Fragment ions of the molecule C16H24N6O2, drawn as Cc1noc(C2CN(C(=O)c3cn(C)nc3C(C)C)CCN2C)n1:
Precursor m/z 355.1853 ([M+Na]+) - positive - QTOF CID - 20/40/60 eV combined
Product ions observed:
strong (>30%): 271.153 355.186
medium (5-30%): 95.048 151.087 249.172
weak (<5%): 123.054 124.059 133.076 159.016
CCS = 184.5
